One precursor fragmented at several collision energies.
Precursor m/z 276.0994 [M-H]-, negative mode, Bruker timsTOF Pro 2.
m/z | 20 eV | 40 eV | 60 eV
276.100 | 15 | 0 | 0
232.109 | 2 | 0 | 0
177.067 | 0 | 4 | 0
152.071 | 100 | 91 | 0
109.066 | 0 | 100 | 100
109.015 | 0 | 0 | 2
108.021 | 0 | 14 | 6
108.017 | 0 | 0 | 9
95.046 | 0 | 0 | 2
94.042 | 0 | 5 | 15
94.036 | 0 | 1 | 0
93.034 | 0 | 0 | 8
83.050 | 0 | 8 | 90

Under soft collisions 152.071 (C8H10NO2-) leads; under hard collisions 109.066 (C7H9O-) leads.
{"formula": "C13H15N3O4", "smiles": "CC(C)c1ccoc1C(=O)Nc1ccn(CC(=O)O)n1"}
